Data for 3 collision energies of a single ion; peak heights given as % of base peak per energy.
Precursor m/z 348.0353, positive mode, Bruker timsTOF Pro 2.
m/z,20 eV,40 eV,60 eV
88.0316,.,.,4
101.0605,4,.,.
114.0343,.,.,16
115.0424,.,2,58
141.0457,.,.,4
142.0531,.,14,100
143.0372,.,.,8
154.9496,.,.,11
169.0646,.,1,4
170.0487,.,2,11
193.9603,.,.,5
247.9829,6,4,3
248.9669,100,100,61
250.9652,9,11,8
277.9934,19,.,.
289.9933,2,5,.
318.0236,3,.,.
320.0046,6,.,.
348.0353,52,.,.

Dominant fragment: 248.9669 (C10H6BrN2O+) at low energy, 142.0531 (C9H6N2+) at high energy.
adduct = [M+H]+
fragments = 277.9934 C11H9BrN3O+; 248.9669 C10H6BrN2O+; 170.0487 C10H6N2O+; 154.9496 C6H4Br+; 142.0531 C9H6N2+
formula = C15H14BrN3O2
smiles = O=C(c1ccn(-c2cccc(Br)c2)n1)N1CCC12COC2
